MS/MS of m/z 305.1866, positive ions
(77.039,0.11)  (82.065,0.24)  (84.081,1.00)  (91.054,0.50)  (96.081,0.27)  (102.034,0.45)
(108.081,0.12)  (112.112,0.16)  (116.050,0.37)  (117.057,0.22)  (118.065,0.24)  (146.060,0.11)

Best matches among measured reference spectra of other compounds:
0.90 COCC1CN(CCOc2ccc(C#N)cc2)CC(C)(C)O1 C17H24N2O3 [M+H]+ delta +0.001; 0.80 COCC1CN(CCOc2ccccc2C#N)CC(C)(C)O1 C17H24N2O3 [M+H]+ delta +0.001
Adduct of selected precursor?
[M+H]+
Candidate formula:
C17H24N2O3
Fragment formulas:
118.065 C8H8N+, 116.050 C8H6N+, 112.112 C7H14N+, 102.034 C7H4N+, 96.081 C6H10N+, 91.054 C7H7+, 84.081 C5H10N+, 82.065 C5H8N+
From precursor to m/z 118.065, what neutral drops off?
C9H17NO3
Is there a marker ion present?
77.039 = phenyl
Output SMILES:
COCC1CN(CCOc2cccc(C#N)c2)CC(C)(C)O1
Proper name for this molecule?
3-{2-[6-(methoxymethyl)-2,2-dimethylmorpholin-4-yl]ethoxy}benzonitrile
Which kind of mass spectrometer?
Bruker timsTOF Pro 2
Collision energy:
60 eV
Collision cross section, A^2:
180.6
